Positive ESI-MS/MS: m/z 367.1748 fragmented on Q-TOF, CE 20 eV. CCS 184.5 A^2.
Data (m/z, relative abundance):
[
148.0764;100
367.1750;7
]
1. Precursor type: [M+H]+
2. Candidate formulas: C18H21F3N4O (+2.1 ppm), C20H22N4O3 (-4.6 ppm), C8H25ClF2N10S (+9.4 ppm); 68 CHNOPSFCl formulas within 10 ppm
3. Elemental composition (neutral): C18H21F3N4O
4. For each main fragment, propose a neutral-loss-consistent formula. 148.0764 C9H10NO+
5. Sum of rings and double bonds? 9
6. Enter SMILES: CN(C)c1ccc(C(=O)N2CCCC(c3ncc(C(F)(F)F)[nH]3)C2)cc1
